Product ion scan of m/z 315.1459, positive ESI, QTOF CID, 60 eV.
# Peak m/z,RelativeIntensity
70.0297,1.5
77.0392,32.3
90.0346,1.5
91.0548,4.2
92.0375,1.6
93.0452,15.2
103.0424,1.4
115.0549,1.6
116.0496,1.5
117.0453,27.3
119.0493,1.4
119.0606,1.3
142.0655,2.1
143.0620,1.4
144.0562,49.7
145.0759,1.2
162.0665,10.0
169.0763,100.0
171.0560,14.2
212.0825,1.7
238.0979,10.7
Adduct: [M+H]+
Diagnostic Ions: 77.0392 = phenyl
Formula: C16H18N4O3
Groups: amide; methoxy; aniline nitrogen; benzene ring; pyrrolidine; pyrimidine
Smiles: COC1CC(C(N)=O)N(c2nccc(Oc3ccccc3)n2)C1
Name: (2S,4S)-4-methoxy-1-(4-phenoxypyrimidin-2-yl)pyrrolidine-2-carboxamide
